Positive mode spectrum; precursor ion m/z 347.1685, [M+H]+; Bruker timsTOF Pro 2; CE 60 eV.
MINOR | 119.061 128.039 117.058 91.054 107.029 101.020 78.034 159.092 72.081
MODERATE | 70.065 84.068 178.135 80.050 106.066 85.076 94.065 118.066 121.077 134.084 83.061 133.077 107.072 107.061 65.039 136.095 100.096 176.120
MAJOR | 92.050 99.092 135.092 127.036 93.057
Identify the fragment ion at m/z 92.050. C6H6N+
Anyone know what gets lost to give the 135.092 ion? C10H10F2N2O
Elemental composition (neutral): C18H20F2N4O
Give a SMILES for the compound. O=C(NCc1cc(F)ccc1F)N1CCN(Cc2ccccn2)CC1
